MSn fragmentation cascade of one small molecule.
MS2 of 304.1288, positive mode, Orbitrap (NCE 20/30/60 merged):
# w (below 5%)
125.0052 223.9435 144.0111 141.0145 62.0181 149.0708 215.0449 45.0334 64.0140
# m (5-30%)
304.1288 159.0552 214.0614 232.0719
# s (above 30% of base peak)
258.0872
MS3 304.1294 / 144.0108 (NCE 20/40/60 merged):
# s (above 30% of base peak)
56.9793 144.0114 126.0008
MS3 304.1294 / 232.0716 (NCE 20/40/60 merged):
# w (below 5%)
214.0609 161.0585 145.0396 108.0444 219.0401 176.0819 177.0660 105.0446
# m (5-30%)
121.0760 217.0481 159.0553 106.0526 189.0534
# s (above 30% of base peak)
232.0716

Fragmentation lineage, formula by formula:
C15H18N3O4+, minus C4H8O gives C11H10N3O3+
ADDUCT: [M+H]+
FORMULA: C15H17N3O4
SMILES: c1c(OC)nc2oc3c(=O)n(CCOCC)cnc3c2c1C
